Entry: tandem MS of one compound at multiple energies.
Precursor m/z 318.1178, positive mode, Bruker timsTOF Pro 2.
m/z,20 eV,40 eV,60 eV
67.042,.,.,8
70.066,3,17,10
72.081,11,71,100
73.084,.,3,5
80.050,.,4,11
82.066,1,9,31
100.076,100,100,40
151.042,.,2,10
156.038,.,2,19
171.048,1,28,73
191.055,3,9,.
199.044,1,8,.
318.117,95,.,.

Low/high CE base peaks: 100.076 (C5H10NO+) / 72.081 (C4H10N+).
ADDUCT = [M+H]+
FRAGMENTS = 100.076 C5H10NO+, 82.066 C5H8N+, 80.050 C5H6N+, 72.081 C4H10N+, 70.066 C4H8N+
FORMULA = C12H14F3N5O2
SMILES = c1(-c2cn(C)nc2C(F)(F)F)noc(C2CNCC(C)O2)n1
